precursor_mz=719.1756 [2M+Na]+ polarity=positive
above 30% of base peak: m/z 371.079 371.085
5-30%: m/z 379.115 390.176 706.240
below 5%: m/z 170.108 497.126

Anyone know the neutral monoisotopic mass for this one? 348.0944. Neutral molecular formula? C17H17FN2O3S. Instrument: Bruker timsTOF Pro 2. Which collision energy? 20 eV. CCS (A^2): 248.9.
